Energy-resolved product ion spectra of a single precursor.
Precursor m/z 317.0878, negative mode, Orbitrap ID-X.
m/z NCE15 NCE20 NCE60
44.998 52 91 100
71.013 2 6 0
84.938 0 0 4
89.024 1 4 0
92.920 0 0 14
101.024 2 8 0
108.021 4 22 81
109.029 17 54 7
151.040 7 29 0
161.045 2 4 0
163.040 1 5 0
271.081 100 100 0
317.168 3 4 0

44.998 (CHO2-) becomes the base peak at high energy, while 271.081 (C12H15O7-) holds that role at low energy.
ADDUCT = [M+HCOO]-
FRAGMENTS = 271.081 C12H15O7-; 151.040 C8H7O3-; 109.029 C6H5O2-; 108.021 C6H4O2-; 44.998 CHO2-
FORMULA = C12H16O7
SMILES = OCC1OC(Oc2ccc(O)cc2)C(O)C(O)C1O
